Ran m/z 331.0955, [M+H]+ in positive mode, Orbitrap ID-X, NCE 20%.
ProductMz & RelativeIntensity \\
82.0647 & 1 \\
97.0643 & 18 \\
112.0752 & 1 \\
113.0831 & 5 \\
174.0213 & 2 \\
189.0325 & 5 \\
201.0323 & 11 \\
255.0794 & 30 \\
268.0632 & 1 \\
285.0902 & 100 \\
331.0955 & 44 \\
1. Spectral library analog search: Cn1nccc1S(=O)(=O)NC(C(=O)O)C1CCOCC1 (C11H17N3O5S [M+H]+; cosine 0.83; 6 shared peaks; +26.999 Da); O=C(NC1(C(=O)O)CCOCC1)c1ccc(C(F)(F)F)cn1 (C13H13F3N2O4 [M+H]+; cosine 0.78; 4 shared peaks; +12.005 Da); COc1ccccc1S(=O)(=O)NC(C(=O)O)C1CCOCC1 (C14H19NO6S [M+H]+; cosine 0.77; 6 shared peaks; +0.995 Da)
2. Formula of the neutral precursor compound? C13H18N2O6S
3. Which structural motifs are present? carboxylic acid, methoxy, sulfonamide, pyridine
4. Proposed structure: COc1cncc(S(=O)(=O)NCC2(C(=O)O)CCOCC2)c1
